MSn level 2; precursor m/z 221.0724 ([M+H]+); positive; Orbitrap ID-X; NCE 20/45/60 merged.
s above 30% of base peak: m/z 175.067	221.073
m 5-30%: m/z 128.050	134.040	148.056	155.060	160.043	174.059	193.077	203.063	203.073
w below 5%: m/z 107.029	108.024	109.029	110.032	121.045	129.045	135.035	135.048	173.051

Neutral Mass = 220.0648
Precursor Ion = C11H10FN2O2+
Fragments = 193.077 C10H10FN2O+; 175.067 C10H8FN2+; 174.059 C10H7FN2+; 160.043 C9H5FN2+; 155.060 C10H7N2+
Neutral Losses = CO (carbon monoxide) to 193.077, CH2O2 (formic acid (or H2O + CO)) to 175.067
Formula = C11H9FN2O2
Rdbe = 8
Groups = carboxylic acid; benzene ring; aryl fluoride
Smiles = Cc1nc2cc(F)cc(C(=O)O)c2nc1C
Name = 7-fluoro-2,3-dimethylquinoxaline-5-carboxylic acid
